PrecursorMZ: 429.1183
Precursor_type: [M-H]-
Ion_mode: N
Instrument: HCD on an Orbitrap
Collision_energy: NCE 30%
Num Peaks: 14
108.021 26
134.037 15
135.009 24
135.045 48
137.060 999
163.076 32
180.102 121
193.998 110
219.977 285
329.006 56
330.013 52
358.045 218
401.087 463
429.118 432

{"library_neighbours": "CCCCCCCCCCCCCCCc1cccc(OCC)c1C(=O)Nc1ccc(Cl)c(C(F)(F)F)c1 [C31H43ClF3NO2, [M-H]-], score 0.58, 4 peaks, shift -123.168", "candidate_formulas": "C12H20F2N6O9 (-0.9 ppm), C20H22ClF3N2O3 (-3.6 ppm), C17H24FN4O4PS (+3.7 ppm), C20H21F3O7 (+3.8 ppm), C18H23F5O4S (+4.3 ppm); 126 CHNOPSFCl formulas within 5 ppm", "formula": "C20H22ClF3N2O3", "fragments": "401.087 C18H17ClF3N2O3-; 219.977 C8H2ClF3NO-; 137.060 C8H9O2-", "groups": "amide, tertiary amine, benzene ring, trifluoromethyl, aryl chloride", "smiles": "FC(F)(F)c1cc(NC(=O)c2c(OCC)cccc2OCCN(C)C)ccc1Cl"}
